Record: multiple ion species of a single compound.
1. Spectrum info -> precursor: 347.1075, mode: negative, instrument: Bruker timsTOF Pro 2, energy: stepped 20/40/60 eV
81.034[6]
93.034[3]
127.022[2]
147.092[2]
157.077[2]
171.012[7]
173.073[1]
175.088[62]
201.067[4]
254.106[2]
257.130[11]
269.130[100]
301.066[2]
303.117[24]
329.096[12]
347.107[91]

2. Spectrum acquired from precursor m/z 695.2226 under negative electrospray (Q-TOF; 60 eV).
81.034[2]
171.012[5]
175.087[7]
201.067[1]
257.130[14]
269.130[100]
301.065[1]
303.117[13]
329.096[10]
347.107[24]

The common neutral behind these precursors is 348.1148 from 347.1075 as [M-H]-, 348.1149 from 695.2226 as [2M-H]-.
Formula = C17H20N2O4S
Fragments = from the [M-H]- precursor, 329.096 C17H17N2O3S-, 303.117 C16H19N2O2S-, 269.130 C16H17N2O2-, 257.130 C15H17N2O2-, 175.088 C10H11N2O-
Name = 3-({[3-(2-oxopyrrolidin-1-yl)phenyl]carbamoyl}methyl)thiolane-3-carboxylic acid
Smiles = O=C(CC1(C(=O)O)CCSC1)Nc1cccc(N2CCCC2=O)c1
